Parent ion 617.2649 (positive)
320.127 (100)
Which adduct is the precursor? [2M+Na]+
Uncharged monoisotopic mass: 297.1376
Deduce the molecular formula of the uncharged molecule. C15H20FNO4
Give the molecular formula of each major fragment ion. 320.127 C15H20FNNaO4+
MS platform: Bruker timsTOF Pro 2
Energy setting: 20 eV
Collision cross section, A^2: 255.9
